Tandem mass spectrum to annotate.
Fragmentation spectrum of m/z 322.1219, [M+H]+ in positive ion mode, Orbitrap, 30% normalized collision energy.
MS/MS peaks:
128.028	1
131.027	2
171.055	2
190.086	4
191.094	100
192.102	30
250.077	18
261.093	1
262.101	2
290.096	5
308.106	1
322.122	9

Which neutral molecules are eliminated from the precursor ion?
CH4O (methanol) to 290.096
Formula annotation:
C15H19N3O3S
Structure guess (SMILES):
COCc1nsc(N2CCc3cc(OC)c(OC)cc3C2)n1
Putative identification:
6,7-dimethoxy-2-[3-(methoxymethyl)-1,2,4-thiadiazol-5-yl]-1,2,3,4-tetrahydroisoquinoline
